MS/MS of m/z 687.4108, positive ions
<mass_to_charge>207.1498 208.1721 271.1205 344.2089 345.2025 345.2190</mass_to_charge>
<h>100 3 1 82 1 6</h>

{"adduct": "[2M+H]+", "formula": "C18H25N5O2", "fragments": "344.2089 C18H26N5O2+, 207.1498 C12H19N2O+", "smiles": "CCN(CC)C(=O)C(NC(=O)Nc1cc(C)nn1C)c1ccccc1", "instrument": "Bruker timsTOF Pro 2", "collision_energy": "20 eV"}
